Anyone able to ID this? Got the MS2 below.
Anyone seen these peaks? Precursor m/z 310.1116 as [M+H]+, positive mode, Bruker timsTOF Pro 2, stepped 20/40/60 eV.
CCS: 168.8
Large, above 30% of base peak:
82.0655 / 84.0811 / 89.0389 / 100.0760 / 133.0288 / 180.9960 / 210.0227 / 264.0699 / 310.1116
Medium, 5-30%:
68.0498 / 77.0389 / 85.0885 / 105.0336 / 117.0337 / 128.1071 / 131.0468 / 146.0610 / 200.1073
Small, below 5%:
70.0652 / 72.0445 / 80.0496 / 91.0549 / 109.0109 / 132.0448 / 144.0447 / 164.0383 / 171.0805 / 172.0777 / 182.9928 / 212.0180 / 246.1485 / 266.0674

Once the [M+H]+ adduct is accounted for, M = 310.1116 - 1.0073 = 309.1043 Da.
Mass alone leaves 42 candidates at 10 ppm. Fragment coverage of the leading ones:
C14H17FN3O2P +0.3 ppm, 96%
C15H17ClFN3O -0.3 ppm, 95%
C13H13F2N5O2 +1.9 ppm, 88%
C15H19NO4S +2.7 ppm, 97%
C8H16FN7O3S +7.7 ppm, 74%
Best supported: C15H19NO4S, mass error +2.7 ppm, RDBE 7.
Observed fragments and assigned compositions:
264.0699 C13H14NO3S+, loss of ethanol (C2H6O)
210.0227 C9H8NO3S+, loss of C6H12O
180.9960 C8H5O3S+, loss of C7H15NO
100.0760 C5H10NO+, loss of C10H10O3S
89.0389 C7H5+, loss of C8H15NO4S
84.0811 C5H10N+, loss of C10H10O4S; tetrahydropyridinium (piperidine type)
82.0655 C5H8N+, loss of C10H12O4S
Substructure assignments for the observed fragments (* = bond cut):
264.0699 *C1CCN(S(=O)(=O)c2cc3ccccc3o2)CC1
180.9960 *S(=O)(=O)c1cc2ccccc2o1
100.0760 *OC1CCN(*)CC1
84.0811 *C1CCN(*)CC1
This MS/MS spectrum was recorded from CCOC1CCN(S(=O)(=O)c2cc3ccccc3o2)CC1, which has the formula C15H19NO4S.
